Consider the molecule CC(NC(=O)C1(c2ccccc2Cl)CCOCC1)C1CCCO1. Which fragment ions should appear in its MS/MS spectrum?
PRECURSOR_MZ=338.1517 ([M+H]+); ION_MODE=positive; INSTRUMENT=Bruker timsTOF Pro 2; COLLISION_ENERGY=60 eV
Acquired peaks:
(89.0388; 6); (103.0551; 26); (115.0553; 28); (116.0628; 22); (125.0162; 100); (128.0609; 5); (129.0711; 21); (130.0784; 34); (139.0314; 14); (141.0708; 19); (142.0785; 27); (151.0321; 11); (165.0471; 5)
